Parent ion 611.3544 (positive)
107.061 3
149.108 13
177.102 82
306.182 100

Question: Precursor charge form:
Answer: [2M+H]+
Question: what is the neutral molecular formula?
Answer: C16H23N3O3
Question: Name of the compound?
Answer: 7-(5-cyclopropyl-1-propyl-1H-pyrazole-4-carbonyl)-3,9-dioxa-7-azabicyclo[3.3.1]nonane
Question: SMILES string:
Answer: CCCn1ncc(C(=O)N2CC3COCC(C2)O3)c1C1CC1
Question: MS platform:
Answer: Bruker timsTOF Pro 2
Question: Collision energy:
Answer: 20/40/60 eV combined
Question: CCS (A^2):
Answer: 239.9
